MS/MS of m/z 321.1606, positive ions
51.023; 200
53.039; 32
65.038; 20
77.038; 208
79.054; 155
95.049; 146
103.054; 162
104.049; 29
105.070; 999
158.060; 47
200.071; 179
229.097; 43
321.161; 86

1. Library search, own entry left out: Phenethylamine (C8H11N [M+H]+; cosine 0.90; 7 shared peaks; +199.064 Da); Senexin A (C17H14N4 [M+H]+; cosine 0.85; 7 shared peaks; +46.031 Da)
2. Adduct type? [M+H]+
3. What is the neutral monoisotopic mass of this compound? 320.1525
4. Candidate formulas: C17H21FN2O3 (-0.9 ppm), C12H22ClFN6O (+1.7 ppm), C20H20N2O2 (+2.6 ppm), C12H21F5N2O2 (+3.1 ppm); 20 CHNOPSFCl formulas within 5 ppm
5. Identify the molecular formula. C20H20N2O2
6. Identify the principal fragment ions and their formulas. 200.071 C12H10NO2+, 105.070 C8H9+, 103.054 C8H7+, 79.054 C6H7+, 77.038 C6H5+
7. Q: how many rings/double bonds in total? 12
8. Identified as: N-[(2-METHYLPHENYL)METHYL]-3-(3-PHENYL-1,2-OXAZOL-4-YL)PROPANAMIDE
9. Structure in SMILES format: Cc1ccccc1CNC(=O)CCc1conc1-c1ccccc1
10. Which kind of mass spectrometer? Orbitrap ID-X, MSn scans merged into one pseudo-MS2
11. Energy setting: NCE 20/30/40/60 merged
